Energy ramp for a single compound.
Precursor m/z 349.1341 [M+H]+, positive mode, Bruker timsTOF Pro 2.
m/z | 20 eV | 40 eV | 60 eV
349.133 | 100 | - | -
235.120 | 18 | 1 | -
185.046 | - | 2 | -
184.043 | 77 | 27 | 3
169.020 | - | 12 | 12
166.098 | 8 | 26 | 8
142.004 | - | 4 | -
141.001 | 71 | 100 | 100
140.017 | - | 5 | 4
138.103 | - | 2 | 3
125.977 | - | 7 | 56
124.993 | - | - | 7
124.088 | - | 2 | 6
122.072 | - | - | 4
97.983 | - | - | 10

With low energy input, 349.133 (C16H21N4O3S+) is the prominent product ion; with high energy input, 141.001 (C6H5O2S+) is.
1. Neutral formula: C16H20N4O3S
2. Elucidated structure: COc1ccsc1C(=O)N1CCOC(c2ccnc(N(C)C)n2)C1
